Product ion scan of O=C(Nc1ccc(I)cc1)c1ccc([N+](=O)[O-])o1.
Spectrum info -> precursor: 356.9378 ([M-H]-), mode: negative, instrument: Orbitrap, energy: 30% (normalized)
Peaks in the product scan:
**dominant [over 30%]** 45.9930 [NO2-]; 65.0028 [C4HO-]; 112.0037 [C4H2NO3-]
**intermediate [5 to 30%]** 82.0056 [C4H2O2-]; 126.9047 [I-]; 356.9365 [C11H6IN2O4-]
**minor [up to 5%]** 241.9466; 309.9360 [C11H5INO2-]
